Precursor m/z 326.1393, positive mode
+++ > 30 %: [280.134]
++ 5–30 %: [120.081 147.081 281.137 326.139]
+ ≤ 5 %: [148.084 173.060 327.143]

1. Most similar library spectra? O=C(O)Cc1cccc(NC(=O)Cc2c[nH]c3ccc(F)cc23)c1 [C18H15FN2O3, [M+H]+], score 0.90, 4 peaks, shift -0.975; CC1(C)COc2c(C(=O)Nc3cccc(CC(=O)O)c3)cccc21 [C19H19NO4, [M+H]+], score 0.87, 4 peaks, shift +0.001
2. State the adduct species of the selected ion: [M+H]+
3. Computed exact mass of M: 325.1314
4. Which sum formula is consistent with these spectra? C19H19NO4
5. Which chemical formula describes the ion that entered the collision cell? C19H20NO4+
6. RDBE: 11
7. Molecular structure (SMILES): C(=O)(O)Cc1cccc(NC(=O)C2COc3cc(C)c(C)cc32)c1
8. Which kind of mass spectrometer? Bruker timsTOF Pro 2
9. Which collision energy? 20 eV
10. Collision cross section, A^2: 179.4
